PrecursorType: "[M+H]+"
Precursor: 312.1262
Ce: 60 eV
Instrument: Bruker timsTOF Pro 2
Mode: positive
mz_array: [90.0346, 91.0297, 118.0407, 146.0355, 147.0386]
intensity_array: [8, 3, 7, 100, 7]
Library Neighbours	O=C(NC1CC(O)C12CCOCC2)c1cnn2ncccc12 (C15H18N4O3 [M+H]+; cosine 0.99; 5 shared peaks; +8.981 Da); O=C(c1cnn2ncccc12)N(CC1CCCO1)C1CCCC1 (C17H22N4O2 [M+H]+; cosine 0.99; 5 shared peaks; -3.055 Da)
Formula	C16H14FN5O
Fragments	146.0355 C7H4N3O+
Smiles	O=C(Nc1c(F)cccc1NC1CC1)c1cnn2ncccc12
